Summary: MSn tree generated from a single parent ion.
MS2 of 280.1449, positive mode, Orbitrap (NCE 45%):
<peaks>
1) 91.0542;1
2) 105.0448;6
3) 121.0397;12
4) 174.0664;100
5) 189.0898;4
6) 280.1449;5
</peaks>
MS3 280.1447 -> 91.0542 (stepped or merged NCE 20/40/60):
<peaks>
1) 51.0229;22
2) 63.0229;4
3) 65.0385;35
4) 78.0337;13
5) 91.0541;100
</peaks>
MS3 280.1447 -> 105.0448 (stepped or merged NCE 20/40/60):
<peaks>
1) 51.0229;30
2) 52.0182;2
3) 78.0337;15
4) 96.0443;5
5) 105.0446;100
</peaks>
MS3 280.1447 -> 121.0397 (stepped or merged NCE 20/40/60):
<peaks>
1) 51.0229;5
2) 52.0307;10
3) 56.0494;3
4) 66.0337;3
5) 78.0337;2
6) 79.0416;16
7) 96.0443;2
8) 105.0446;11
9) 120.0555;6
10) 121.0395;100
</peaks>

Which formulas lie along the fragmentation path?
C17H18N3O+ -(C10H11N3O)-> C7H7+
C17H18N3O+ -(C11H13NO)-> C6H5N2+
C17H18N3O+ -(C11H13N)-> C6H5N2O+
Determine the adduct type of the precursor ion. [M+H]+
Assigned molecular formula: C17H17N3O
What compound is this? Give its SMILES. CCC(Cc1ccccc1)c1nc(-c2cccnc2)no1
